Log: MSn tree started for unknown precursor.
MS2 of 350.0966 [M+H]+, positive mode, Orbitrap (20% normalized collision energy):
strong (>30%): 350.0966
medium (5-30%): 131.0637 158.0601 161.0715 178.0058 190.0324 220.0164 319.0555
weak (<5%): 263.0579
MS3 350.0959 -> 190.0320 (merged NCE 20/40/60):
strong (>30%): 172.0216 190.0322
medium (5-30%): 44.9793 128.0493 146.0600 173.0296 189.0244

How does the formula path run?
C19H16N3O2S+ -(C9H8N2O)-> C10H8NOS+
Composition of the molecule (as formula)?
C19H15N3O2S
Proposed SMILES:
Cn1c(SCc2cc(=O)[nH]c3ccccc23)nc2ccccc2c1=O
